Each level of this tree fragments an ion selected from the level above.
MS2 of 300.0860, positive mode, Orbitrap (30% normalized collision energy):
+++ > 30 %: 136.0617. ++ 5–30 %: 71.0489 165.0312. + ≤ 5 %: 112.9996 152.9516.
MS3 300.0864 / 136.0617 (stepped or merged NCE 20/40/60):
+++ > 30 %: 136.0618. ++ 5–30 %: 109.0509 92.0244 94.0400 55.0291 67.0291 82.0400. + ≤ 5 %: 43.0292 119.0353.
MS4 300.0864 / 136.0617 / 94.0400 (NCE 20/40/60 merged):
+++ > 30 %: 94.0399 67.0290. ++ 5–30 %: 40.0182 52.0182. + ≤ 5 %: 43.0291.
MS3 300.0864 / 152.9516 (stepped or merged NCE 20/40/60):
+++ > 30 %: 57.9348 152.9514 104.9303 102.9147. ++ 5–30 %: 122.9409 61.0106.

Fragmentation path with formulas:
C10H15N5O4P+, minus C5H9O4P gives C5H6N5+, minus CH2N2 gives C4H4N3+
adduct: [M+H]+
formula: C10H14N5O4P
smiles: Nc1ncc2ncn(CC3(OCP(=O)(O)O)CC3)c2n1
name: Besifovir
